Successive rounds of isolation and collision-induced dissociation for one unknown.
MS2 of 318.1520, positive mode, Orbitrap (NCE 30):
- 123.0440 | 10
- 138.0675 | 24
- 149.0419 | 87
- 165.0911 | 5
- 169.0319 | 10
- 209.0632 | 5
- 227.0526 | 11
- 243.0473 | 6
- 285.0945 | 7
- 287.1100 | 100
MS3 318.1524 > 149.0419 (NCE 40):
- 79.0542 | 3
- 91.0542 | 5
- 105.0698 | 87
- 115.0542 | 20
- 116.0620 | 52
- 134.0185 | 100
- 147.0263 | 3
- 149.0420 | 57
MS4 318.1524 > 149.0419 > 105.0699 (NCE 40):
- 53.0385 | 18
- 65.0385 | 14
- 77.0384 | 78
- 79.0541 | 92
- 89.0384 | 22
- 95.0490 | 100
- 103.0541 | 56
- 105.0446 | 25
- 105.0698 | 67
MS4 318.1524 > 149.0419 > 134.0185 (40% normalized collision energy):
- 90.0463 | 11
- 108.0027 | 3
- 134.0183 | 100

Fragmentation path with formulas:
C18H24NO2S+ -(C9H15NO2)-> C9H9S+ -(CS)-> C8H9+
C18H24NO2S+ -(C9H15NO2)-> C9H9S+ -(CH3)-> C8H6S+
1. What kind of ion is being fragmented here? [M+H]+
2. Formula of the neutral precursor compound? C18H23NO2S
3. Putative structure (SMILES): CNC(C)Cc1ccccc1Sc1ccc(OC)c(OC)c1
